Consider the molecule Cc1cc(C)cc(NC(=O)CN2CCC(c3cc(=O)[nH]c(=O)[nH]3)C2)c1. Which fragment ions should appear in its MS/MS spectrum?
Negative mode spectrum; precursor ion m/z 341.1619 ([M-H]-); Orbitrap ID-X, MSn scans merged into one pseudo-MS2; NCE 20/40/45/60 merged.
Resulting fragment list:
mz: [41.9982,96.0455,120.0819,139.0509,148.0515,151.0511,151.0876,177.0667,177.1031,192.0772,298.1556,341.1619]
intensity: [34,2,53,10,2,5,8,2,51,2,3,100]
